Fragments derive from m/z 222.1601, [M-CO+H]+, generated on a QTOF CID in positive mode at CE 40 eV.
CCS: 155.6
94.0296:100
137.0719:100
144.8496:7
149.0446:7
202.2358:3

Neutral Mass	249.1477
Formula	C13H19N3O2
Precursor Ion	C12H20N3O+
Smiles	C1CNC(=O)C(C)(CCC)N1C(=O)c1ccc[nH]1
